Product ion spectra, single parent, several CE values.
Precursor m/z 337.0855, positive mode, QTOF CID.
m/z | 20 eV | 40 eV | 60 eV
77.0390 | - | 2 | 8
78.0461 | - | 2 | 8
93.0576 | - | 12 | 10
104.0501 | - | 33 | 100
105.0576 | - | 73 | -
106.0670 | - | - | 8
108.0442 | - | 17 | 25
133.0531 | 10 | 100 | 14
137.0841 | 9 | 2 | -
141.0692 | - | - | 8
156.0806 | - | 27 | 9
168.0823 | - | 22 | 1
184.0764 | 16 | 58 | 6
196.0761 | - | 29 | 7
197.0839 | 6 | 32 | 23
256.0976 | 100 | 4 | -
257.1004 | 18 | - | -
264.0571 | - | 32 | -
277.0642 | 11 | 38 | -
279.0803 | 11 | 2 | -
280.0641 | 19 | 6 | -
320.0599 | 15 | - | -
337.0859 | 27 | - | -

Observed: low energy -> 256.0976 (C15H14NO3+) base peak; high energy -> 104.0501 (C7H6N+) base peak.
1. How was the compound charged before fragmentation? [M+H]+
2. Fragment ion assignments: 320.0599 C15H14NO5S+; 280.0641 C13H14NO4S+; 279.0803 C13H15N2O3S+; 277.0642 C13H13N2O3S+; 264.0571 C12H12N2O3S+; 256.0976 C15H14NO3+; 196.0761 C13H10NO+; 184.0764 C12H10NO+
3. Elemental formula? C15H16N2O5S
4. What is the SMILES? c1cc(NC(=O)COC)ccc1Oc1ccc(S(N)(=O)=O)cc1
5. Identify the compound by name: 2-methoxy-N-[4-(4-sulfamoylphenoxy)phenyl]acetamide
